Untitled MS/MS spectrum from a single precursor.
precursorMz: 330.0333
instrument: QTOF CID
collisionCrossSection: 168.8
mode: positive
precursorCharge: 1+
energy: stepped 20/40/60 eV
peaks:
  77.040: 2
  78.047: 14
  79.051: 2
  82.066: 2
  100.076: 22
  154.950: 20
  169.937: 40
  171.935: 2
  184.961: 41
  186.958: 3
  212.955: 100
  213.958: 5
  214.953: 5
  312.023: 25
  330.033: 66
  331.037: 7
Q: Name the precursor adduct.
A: [M+H]+
Q: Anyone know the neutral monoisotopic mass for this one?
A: 329.0263
Q: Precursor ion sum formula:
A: C13H17BrNO4+
Q: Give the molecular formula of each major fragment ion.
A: 312.023 C13H15BrNO3+; 212.955 C8H6BrO2+; 184.961 C7H6BrO+; 169.937 C6H3BrO+; 154.950 C6H4Br+; 100.076 C5H10NO+; 78.047 C6H6+
Q: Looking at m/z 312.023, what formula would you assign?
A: C13H15BrNO3+
Q: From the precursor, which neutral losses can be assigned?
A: H2O (water) to 312.023
Q: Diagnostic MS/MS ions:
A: 77.040 = phenyl
Q: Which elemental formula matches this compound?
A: C13H16BrNO4
Q: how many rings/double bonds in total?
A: 6
Q: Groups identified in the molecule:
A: amide, alcohol, methoxy, benzene ring, pyrrolidine, aryl bromide
Q: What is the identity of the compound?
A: (3S,5S)-1-(3-bromo-5-methoxybenzoyl)-5-(hydroxymethyl)pyrrolidin-3-ol
Q: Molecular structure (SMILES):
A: OCC1CC(O)CN1C(=O)c1cc(Br)cc(OC)c1
